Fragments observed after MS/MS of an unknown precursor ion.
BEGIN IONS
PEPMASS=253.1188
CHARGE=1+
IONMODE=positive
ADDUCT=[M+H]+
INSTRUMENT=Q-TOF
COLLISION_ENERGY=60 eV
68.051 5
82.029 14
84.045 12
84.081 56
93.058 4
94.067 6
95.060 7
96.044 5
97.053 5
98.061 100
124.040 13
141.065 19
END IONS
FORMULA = C12H16N2O4
SMILES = Cc1nc(C)c(C(=O)NC2(C(=O)O)CCCC2)o1
